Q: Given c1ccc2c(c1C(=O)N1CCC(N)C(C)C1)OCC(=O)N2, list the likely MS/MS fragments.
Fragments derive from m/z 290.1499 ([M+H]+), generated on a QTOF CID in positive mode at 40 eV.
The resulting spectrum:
105.034 4% <C7H5O+>; 106.030 6% <C6H4NO+>; 120.045 3% <C7H6NO+>; 146.025 5% <C8H4NO2+>; 148.040 30% <C8H6NO2+>; 176.035 100% <C9H6NO3+>
Collision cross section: 167.7
